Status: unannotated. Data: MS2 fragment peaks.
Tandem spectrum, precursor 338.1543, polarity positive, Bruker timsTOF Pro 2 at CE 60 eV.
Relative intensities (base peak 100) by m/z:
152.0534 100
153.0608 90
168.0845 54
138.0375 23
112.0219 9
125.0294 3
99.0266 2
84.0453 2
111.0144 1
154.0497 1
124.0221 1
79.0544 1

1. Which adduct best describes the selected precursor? [M+H]+
2. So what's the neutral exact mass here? 337.1460
3. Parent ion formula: C16H24N3O3S+
4. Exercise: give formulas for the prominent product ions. 168.0845 C9H14NS+; 153.0608 C8H11NS+; 152.0534 C8H10NS+; 138.0375 C7H8NS+; 125.0294 C6H7NS+; 112.0219 C5H6NS+
5. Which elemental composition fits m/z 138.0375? C7H8NS+
6. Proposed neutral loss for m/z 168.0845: C7H10N2O3
7. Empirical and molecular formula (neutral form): C16H23N3O3S
8. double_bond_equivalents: 7
9. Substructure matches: amide, imide, thiazole
10. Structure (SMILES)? CC(NC(=O)CCN1C(=O)CCC1=O)c1nc(C(C)(C)C)cs1
